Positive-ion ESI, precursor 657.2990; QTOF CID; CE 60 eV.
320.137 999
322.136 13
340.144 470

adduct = [2M+Na]+
formula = C17H20FN3O2
fragments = 320.137 C17H19N3NaO2+
